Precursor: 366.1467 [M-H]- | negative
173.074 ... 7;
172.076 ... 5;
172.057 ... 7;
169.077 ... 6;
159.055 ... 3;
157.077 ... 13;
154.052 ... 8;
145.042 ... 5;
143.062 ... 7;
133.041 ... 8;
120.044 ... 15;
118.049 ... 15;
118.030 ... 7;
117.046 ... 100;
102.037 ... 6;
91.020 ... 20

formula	C20H21N3O4
smiles	CC1CN(CC(=O)NCc2ccc3c(c2)OCO3)c2ccccc2NC1=O
instrument	Bruker timsTOF Pro 2
collision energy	60 eV
ccs	188.0
